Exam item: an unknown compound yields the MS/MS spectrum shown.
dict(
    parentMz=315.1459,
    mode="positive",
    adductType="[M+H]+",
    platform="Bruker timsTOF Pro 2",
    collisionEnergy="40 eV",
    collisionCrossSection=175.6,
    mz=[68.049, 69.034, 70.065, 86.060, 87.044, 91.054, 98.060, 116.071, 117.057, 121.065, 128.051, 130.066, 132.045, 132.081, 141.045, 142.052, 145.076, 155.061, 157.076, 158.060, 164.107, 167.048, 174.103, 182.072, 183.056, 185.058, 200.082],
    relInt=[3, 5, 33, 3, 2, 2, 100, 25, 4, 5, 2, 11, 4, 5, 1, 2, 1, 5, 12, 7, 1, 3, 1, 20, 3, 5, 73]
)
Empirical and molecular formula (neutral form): C16H18N4O3. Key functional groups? carboxylic acid; urea; benzene ring; pyrrolidine; pyrazole. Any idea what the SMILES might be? Cn1cc(-c2ccccc2)c(NC(=O)N2CCC(C(=O)O)C2)n1.
